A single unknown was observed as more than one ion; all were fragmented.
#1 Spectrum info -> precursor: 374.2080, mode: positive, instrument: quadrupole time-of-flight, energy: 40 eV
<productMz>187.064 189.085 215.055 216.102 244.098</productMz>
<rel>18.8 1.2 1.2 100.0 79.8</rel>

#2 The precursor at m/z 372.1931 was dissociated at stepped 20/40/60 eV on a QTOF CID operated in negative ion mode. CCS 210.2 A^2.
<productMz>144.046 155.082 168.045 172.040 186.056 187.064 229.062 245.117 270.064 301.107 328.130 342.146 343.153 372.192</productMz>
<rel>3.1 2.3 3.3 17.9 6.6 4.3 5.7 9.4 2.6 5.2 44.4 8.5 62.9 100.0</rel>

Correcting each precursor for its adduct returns 373.2007 from 374.2080 as [M+H]+; 373.2004 from 372.1931 as [M-H]-.
Molecular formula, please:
C20H27N3O4
Give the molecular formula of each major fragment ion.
from the [M-H]- precursor, 343.153 C18H21N3O4-; 342.146 C18H20N3O4-; 328.130 C17H18N3O4-; 186.056 C11H8NO2-; 172.040 C10H6NO2-
Structure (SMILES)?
CCOc1cc2c(c3[nH]c(C(=O)NCC(=O)NC(C)(C)C)cc13)OC(C)C2
